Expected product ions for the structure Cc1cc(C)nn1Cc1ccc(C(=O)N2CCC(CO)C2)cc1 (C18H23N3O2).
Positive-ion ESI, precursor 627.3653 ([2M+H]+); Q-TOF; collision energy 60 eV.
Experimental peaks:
| mass | Height | ion |
| :--- | :--- | :--- |
| 91.0542 | 89 | C7H7+ |
| 190.1227 | 281 | C12H16NO+ |
| 200.1082 | 74 | C13H14NO+ |
| 213.1032 | 37 | C13H13N2O+ |
| 218.1182 | 999 | C13H16NO2+ |
| 314.1858 | 154 | C18H24N3O2+ |
Ion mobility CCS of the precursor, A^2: 242.8
